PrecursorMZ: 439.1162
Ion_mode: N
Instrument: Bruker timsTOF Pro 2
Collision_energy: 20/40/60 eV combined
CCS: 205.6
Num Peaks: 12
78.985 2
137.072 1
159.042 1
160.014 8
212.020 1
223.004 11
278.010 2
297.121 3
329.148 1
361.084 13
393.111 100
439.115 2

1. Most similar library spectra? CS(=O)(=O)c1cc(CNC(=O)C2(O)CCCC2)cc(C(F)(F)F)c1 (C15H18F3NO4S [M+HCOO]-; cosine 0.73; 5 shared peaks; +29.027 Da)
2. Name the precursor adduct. [M+HCOO]-
3. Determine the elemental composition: C16H21F3N2O4S
4. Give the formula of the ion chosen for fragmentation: C17H22F3N2O6S-
5. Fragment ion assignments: 393.111 C16H20F3N2O4S-; 361.084 C15H16F3N2O3S-
6. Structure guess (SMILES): COC1CNCCC1C(=O)NCc1cc(C(F)(F)F)cc(S(C)(=O)=O)c1
